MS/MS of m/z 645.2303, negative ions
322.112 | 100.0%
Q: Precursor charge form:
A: [2M-H]-
Q: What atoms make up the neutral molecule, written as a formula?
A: C16H21NO4S
Q: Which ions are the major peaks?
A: 322.112 C16H20NO4S-
Q: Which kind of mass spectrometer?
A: Bruker timsTOF Pro 2
Q: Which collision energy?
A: 20 eV
Q: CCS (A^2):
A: 241.9
